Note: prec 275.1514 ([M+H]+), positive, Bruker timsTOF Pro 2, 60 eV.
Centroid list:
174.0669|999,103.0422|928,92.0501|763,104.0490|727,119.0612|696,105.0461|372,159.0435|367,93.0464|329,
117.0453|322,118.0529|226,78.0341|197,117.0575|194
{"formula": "C14H18N4O2", "smiles": "c1(C(=O)NCC2CCOC2)cnn(C)c1-n1cccc1"}
